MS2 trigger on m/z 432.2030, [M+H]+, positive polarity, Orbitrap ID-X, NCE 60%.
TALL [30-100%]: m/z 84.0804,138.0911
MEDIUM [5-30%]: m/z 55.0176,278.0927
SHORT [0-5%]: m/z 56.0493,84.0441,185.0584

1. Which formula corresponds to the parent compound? C24H25N5O3
2. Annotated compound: Btk inhibitor 2
3. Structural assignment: C=CC(=O)N1CCCC(n2nc(-c3ccc(Oc4ccccc4)cc3)c(C(N)=O)c2N)C1
